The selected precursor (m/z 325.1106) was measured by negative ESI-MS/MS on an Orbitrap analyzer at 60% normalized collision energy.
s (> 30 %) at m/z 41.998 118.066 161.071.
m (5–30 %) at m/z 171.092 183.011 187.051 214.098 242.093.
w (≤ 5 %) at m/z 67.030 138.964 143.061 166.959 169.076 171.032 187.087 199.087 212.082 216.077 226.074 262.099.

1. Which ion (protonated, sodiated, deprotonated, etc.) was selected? [M-H]-
2. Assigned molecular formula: C14H16F2N4O3
3. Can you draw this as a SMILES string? NC(CC(F)F)C(=O)Nc1ccc(C2CC(=O)NC(=O)N2)cc1
